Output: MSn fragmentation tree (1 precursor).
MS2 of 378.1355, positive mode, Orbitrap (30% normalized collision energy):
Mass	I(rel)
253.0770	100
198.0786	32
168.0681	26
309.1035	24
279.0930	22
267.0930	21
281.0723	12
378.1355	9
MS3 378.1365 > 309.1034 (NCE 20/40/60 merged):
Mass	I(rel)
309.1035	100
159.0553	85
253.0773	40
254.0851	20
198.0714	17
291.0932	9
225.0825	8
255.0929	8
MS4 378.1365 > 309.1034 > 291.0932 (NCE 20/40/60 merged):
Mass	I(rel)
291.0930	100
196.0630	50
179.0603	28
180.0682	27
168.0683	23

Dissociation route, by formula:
C20H17FN5O2+ -(C2H3N3)-> C18H14FN2O2+ -(H2O)-> C18H12FN2O+
{"adduct": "[M+H]+", "formula": "C20H16FN5O2", "smiles": "O=C(CCn1ccnn1)Nc1ccc(Oc2ccc(F)cc2)c2ccncc12"}
